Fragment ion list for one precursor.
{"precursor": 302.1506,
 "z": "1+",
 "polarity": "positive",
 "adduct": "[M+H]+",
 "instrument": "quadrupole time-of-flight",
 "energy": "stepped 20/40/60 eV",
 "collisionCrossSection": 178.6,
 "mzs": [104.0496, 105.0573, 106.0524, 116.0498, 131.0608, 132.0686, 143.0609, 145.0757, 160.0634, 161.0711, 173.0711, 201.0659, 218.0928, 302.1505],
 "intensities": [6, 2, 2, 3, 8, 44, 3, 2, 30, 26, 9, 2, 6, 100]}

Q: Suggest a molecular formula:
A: C16H19N3O3
Q: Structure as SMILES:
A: O=C(COc1cccc(-n2ccnc2)c1)NC1CCOCC1
Q: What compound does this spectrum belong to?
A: 2-[3-(1H-imidazol-1-yl)phenoxy]-N-(oxan-4-yl)acetamide
